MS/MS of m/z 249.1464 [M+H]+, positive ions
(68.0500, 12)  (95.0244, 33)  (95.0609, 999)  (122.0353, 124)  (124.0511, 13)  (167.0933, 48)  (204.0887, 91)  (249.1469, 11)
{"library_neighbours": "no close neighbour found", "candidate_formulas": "C11H16N6O (+2.3 ppm), C8H17FN6O2 (-2.3 ppm), C9H21N4O2P (-4.4 ppm), C10H21ClN4O (-5.1 ppm); 11 CHNOPSFCl formulas within 10 ppm", "formula": "C11H16N6O", "precursor_ion": "C11H17N6O+", "fragments": "204.0887 C9H10N5O+; 167.0933 C7H11N4O+; 122.0353 C5H4N3O+; 95.0609 C5H7N2+; 95.0244 C4H3N2O+", "neutral_losses": "C2H7N (dimethylamine or ethylamine) to 204.0887", "groups": "amide, pyrazole", "smiles": "CN(C)C(=O)c1cn[nH]c1NCc1ccnn1C", "instrument": "Bruker timsTOF Pro 2", "collision_energy": "stepped 20/40/60 eV", "ccs": "158.9"}
